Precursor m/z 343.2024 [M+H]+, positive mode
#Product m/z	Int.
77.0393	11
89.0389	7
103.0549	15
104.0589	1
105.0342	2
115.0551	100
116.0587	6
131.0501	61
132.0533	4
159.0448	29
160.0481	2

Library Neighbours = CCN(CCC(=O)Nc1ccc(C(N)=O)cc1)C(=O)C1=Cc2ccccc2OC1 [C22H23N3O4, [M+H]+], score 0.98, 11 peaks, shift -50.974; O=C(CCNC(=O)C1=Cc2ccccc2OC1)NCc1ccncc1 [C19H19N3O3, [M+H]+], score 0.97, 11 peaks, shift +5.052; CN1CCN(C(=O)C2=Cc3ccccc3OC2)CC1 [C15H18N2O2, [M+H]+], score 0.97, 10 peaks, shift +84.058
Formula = C20H26N2O3
Fragments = 159.0448 C10H7O2+, 131.0501 C9H7O+, 115.0551 C9H7+, 103.0549 C8H7+, 89.0389 C7H5+, 77.0393 C6H5+
Diagnostic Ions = 77.0393 = phenyl
Groups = amide; tertiary amine; benzene ring; morpholine; pyrrolidine
Smiles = CCC1CN(C(=O)C2=Cc3ccccc3OC2)CC1N1CCOCC1
Name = 4-[1-(2H-chromene-3-carbonyl)-4-ethylpyrrolidin-3-yl]morpholine
Instrument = Bruker timsTOF Pro 2
Collision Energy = 60 eV
Ccs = 184.4
